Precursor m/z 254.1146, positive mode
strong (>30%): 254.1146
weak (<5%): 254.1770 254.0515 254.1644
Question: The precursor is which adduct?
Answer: [M+H]+
Question: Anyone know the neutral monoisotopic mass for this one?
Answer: 253.1076
Question: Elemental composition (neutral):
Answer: C12H11N7
Question: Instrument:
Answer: Orbitrap ID-X
Question: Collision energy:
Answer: NCE 20%
